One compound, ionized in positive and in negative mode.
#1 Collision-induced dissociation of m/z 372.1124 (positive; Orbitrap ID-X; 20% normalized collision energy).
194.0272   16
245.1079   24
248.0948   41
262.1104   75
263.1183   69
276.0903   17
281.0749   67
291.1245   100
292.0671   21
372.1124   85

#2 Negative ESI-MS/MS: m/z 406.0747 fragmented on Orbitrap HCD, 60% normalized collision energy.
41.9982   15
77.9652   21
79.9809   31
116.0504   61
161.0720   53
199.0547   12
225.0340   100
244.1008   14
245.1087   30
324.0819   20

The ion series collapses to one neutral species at 371.1051 from 372.1124 as [M+H]+; 371.1053 from 406.0747 as [M+Cl]-.
- What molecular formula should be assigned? C17H17N5O3S
- Which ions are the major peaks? from the [M+Cl]- precursor, 225.0340 C9H9N2O3S-; 116.0504 C8H6N-; 79.9809 H2NO2S-; 77.9652 NO2S-; 41.9982 CNO-
- Structure, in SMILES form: Cc1cc(S(N)(=O)=O)cc(NC(=O)c2cccc(-n3ccnn3)c2)c1C
